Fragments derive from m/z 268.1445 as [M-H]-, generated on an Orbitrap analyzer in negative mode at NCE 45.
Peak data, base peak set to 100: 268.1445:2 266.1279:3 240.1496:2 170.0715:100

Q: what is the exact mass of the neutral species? 269.1528
Which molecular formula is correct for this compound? C16H19N3O
Annotate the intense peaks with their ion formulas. 170.0715 C10H8N3-
Can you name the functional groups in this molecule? alcohol; benzene ring; pyrimidine
Structure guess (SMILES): OC1CCCCC1Nc1ccnc(-c2ccccc2)n1
